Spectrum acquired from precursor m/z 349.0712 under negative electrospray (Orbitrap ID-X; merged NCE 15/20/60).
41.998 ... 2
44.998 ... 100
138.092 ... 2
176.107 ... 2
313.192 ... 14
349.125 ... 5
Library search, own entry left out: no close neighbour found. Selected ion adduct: [M+HCOO]-. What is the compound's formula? C14H13ClN4O2. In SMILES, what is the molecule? COc1ccc(-c2ccc(CNn3cnnc3)o2)cc1Cl.
